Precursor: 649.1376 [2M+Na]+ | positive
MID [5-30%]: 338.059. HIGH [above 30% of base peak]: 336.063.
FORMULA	C12H15N3O5S
INSTRUMENT	Bruker timsTOF Pro 2
COLLISION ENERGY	40 eV
CCS	243.0
